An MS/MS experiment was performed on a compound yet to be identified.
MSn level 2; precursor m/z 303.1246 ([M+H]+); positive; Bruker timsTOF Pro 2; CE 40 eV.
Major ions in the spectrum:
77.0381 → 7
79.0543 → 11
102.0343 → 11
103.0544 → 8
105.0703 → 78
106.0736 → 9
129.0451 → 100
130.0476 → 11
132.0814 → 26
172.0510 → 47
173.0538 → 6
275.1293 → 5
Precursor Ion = C18H15N4O+
Diagnostic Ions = 77.0381 = phenyl
Formula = C18H14N4O
Smiles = Cc1ccc(-c2nn3cnc4ccccc4c3nc2=O)cc1C
